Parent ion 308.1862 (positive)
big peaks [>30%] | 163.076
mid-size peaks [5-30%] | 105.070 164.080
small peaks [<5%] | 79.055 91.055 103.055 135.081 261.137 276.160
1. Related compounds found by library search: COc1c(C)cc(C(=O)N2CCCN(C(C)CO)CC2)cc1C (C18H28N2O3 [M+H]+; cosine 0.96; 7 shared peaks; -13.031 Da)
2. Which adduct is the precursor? [M+H]+
3. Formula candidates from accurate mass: C17H25NO4 (+1.8 ppm), C15H27F2NOS (+2.5 ppm), C12H26ClN5O2 (+4.6 ppm), C14H29NO4S (-9.1 ppm); 16 CHNOPSFCl formulas within 10 ppm
4. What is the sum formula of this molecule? C17H25NO4
5. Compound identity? (2S,4R)-4-methoxy-1-(4-methoxy-3,5-dimethylbenzoyl)-2-(methoxymethyl)pyrrolidine
6. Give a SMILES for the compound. COCC1CC(OC)CN1C(=O)c1cc(C)c(OC)c(C)c1
7. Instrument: Bruker timsTOF Pro 2
8. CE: 40 eV
9. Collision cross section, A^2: 173.9
